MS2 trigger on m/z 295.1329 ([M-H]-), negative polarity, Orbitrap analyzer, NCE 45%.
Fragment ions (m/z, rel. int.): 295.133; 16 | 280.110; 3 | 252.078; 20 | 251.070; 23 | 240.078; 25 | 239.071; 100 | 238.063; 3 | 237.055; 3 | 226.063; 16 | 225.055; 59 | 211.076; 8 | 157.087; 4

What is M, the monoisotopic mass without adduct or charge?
296.1412
Peak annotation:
240.078 C15H12O3-, 239.071 C15H11O3-, 225.055 C14H9O3-
Fragment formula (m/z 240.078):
C15H12O3-
From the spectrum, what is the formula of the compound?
C19H20O3
What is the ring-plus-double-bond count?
10
Name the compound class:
Organoheterocyclic compounds > Benzofurans > Dibenzofurans
Key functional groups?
phenol; benzene ring; furan; prenyl
Tentative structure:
CC(C)=CCc1c(O)cc2oc3cc(C)cc(O)c3c2c1C
